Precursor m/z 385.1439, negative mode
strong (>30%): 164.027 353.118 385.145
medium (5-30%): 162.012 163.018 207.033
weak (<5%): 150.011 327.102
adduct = [M-H]-
formula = C20H23ClN4O2
fragments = 353.118 C19H18ClN4O-; 327.102 C17H16ClN4O-; 207.033 C10H8ClN2O-; 164.027 C9H7ClN-; 162.012 C9H5ClN-; 150.011 C8H5ClN-
neutral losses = CH4O (methanol) to 353.118
rdbe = 11
groups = amide, methoxy, benzene ring, indole, pyrazole, aryl chloride
smiles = c12cn(CCOC)nc1C(NC(=O)Cc1c[nH]c3ccc(Cl)cc13)CCC2
instrument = Bruker timsTOF Pro 2
collision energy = 40 eV
ccs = 187.3
